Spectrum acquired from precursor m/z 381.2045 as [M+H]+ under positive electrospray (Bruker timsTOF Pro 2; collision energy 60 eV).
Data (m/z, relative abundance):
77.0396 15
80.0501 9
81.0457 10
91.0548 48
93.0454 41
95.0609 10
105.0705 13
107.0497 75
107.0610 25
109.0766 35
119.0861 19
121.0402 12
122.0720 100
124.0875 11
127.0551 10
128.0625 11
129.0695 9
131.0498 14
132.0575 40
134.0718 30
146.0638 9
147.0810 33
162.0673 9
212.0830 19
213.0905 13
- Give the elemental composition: C20H24N6O2
- Write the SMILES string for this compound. CCOc1ccc(C2CCCN2C(=O)c2nnn(-c3ccn(C)n3)c2C)cc1
